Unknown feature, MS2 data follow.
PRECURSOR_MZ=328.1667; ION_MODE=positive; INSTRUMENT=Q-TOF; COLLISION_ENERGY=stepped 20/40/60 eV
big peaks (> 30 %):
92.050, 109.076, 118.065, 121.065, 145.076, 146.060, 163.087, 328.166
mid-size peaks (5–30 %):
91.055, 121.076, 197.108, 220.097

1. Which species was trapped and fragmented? [M+H]+
2. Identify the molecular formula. C18H21N3O3
3. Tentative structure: COC(C(=O)NCCC(=O)Nc1cccc(C)n1)c1ccccc1
